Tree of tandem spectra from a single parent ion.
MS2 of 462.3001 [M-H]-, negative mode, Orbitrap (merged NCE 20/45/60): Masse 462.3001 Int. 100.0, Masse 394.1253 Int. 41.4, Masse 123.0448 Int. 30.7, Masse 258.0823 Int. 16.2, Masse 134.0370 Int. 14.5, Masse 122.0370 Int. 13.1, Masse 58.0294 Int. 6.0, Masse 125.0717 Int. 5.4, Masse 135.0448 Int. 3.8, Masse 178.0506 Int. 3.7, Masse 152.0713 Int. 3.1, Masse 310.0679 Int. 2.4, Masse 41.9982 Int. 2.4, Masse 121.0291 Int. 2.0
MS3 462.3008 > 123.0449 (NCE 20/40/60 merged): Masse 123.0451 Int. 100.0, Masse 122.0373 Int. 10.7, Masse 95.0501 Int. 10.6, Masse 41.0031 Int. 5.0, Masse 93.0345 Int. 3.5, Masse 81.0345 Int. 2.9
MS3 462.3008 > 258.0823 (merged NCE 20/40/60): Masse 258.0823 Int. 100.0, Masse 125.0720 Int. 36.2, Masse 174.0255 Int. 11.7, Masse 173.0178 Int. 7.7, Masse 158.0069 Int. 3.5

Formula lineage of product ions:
C30H40NO3- -(C23H33NO)-> C7H7O2-
formula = C30H41NO3
smiles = CCC=CCC=CCC=CCC=CCC=CCC=CCCC(=O)NCCc1ccc(O)c(O)c1
name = dopamine-C22:6
